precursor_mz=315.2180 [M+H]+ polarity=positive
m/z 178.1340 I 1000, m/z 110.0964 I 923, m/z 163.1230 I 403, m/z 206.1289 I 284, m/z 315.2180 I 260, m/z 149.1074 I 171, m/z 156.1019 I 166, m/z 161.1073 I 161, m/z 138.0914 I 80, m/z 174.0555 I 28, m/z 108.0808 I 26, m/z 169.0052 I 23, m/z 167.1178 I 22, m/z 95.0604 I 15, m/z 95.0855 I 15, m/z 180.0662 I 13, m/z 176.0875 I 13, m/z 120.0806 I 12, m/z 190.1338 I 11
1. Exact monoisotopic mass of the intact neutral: 314.2107
2. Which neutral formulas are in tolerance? C18H26N4O (+0.2 ppm), C10H28ClFN8 (-0.7 ppm), C17H30O5 (+4.5 ppm); 7 CHNOPSFCl formulas within 5 ppm
3. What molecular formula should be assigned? C18H26N4O
4. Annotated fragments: 206.1289 C11H16N3O+, 178.1340 C10H16N3+, 163.1230 C10H15N2+, 149.1074 C9H13N2+, 110.0964 C7H12N+
5. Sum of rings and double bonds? 8
6. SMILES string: C12CCCC1(C(=O)N1CCc3ccnc(N(C)C)c3C1)CCN2
7. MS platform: Orbitrap ID-X
8. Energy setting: NCE 30
